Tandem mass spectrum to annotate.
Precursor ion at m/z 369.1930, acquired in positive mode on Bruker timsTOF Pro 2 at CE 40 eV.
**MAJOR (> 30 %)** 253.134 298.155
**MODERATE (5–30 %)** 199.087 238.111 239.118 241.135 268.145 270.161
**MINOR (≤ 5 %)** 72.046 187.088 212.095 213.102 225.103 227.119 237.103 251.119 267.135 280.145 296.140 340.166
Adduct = [M+H]+
Formula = C20H24N4O3
Groups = amide; alcohol; methoxy; secondary amine; benzene ring; piperidine; pyrimidine
Smiles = COc1ccccc1-c1ccnc(C2CCN(C(=O)C3(O)CNC3)CC2)n1
